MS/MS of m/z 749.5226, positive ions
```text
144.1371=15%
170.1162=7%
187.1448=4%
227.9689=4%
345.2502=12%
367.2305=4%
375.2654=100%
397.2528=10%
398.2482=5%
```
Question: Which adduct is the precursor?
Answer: [2M+H]+
Question: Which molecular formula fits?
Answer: C22H34N2O3
Question: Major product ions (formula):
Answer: 375.2654 C22H35N2O3+, 170.1162 C9H16NO2+, 144.1371 C8H18NO+
Question: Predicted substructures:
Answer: urea, benzene ring, pyrrolidine
Question: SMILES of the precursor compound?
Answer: Cc1ccccc1C1(CNC(=O)N2CCC(OCC(C)C)C2)CCOCC1
Question: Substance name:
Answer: N-{[4-(2-methylphenyl)oxan-4-yl]methyl}-3-(2-methylpropoxy)pyrrolidine-1-carboxamide
Question: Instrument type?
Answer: Bruker timsTOF Pro 2
Question: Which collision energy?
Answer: 20/40/60 eV combined
Question: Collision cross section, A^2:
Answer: 273.6
